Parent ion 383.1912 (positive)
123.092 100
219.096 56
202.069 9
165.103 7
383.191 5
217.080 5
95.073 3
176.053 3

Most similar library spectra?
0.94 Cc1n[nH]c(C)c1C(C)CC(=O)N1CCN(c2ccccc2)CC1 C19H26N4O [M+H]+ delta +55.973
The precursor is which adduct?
[M+H]+
What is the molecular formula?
C21H26N4OS
Predicted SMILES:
Cc1nn(C)c(C)c1CCC(=O)N1CCC(c2nc3ccccc3s2)CC1
Which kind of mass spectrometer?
Bruker timsTOF Pro 2
Which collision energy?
40 eV
Collision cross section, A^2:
182.3
